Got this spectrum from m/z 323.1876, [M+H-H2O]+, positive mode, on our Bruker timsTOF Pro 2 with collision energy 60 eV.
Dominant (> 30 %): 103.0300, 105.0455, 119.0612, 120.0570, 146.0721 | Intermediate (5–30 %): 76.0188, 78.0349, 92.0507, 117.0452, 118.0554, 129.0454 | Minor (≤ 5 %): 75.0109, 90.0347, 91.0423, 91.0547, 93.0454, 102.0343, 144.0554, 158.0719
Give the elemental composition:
C19H24N4O2
Propose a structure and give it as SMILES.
N1(c2ccnc(C)n2)CCN(C(=O)CCc2ccccc2OC)CC1
Annotated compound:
3-(2-methoxyphenyl)-1-[4-(2-methylpyrimidin-4-yl)piperazin-1-yl]propan-1-one
